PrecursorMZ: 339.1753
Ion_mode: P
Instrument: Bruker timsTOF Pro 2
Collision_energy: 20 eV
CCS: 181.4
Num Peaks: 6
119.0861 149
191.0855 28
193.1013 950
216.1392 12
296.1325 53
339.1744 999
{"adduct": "[M+H]+", "neutral_mass": "338.1664", "candidate_formulas": "C17H26N2O3S (+4.8 ppm), C12H27ClN6OS (+7.3 ppm), C11H23FN6O5 (-10.0 ppm); 42 CHNOPSFCl formulas within 10 ppm", "formula": "C17H26N2O3S", "rdbe": "6", "groups": "amide; sulfone; tertiary amine; benzene ring; piperazine", "smiles": "c1(C)ccc(C)c(CC(=O)N2CCN(CCS(C)(=O)=O)CC2)c1"}
